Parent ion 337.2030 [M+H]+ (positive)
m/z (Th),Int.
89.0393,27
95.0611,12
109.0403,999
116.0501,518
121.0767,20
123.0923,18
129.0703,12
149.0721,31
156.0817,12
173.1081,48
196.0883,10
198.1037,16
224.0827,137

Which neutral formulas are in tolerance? C20H24N4O (+2.1 ppm), C15H24F4N4 (+6.0 ppm), C17H28N4OS (-7.9 ppm); 25 CHNOPSFCl formulas within 10 ppm. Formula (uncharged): C20H24N4O. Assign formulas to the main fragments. 224.0827 C13H10N3O+; 173.1081 C11H13N2+; 149.0721 C8H9N2O+; 116.0501 C8H6N+; 109.0403 C5H5N2O+. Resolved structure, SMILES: c1(CN(CC=C)C(=O)c2cc(C)n(C(C)(C)C)n2)cccc(C#N)c1. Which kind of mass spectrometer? Bruker timsTOF Pro 2. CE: 40 eV. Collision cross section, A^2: 189.1.
